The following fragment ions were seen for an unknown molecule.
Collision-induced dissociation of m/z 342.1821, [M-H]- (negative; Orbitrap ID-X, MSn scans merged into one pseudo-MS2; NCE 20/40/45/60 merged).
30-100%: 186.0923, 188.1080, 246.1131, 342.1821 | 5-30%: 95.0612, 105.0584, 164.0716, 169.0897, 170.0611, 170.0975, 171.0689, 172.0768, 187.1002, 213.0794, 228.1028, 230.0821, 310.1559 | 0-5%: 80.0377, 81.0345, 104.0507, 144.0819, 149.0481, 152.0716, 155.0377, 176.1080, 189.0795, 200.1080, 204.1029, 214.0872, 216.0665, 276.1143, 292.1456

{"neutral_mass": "343.1896", "precursor_ion": "C19H24N3O3-", "fragments": "246.1131 C14H16NO3-; 188.1080 C12H14NO-; 187.1002 C12H13NO-; 186.0923 C12H12NO-; 172.0768 C11H10NO-", "formula": "C19H25N3O3", "rdbe": "9", "groups": "ester; ketone; methoxy; pyrazole", "smiles": "COC(=O)C1=C(C)NC2=C(C(=O)CC(C)(C)C2)C1c1cnn(C)c1C", "name": "methyl 4-(1,5-dimethyl-1H-pyrazol-4-yl)-2,7,7-trimethyl-5-oxo-1,4,5,6,7,8-hexahydro-3-quinolinecarboxylate"}
